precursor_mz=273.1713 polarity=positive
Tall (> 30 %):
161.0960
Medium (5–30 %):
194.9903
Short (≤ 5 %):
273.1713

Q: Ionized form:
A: [M+H]+
Q: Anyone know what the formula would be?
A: C15H20N4O
Q: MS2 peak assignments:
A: 161.0960 C11H13O+
Q: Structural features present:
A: amide; benzene ring
Q: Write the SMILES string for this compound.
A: c1(CN(C)C(=O)c2ccccc2C(C)(C)C)ncn[nH]1
Q: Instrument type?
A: Orbitrap ID-X
Q: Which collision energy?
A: 20% (normalized)
